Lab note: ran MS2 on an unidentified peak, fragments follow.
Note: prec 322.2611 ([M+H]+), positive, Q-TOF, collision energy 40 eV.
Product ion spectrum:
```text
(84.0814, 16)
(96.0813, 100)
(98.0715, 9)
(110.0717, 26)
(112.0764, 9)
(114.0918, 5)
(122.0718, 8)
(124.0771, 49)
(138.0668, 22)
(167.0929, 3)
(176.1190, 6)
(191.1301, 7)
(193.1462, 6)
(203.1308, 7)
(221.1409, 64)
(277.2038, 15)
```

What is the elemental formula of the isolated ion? C17H32N5O+. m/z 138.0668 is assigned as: C6H8N3O+. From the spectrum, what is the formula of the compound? C17H31N5O. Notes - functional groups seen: amide; tertiary amine; piperidine; pyrazole. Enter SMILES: Cc1cc(NC(=O)CN2CCCC(N(C)C)C2)n(C(C)(C)C)n1.
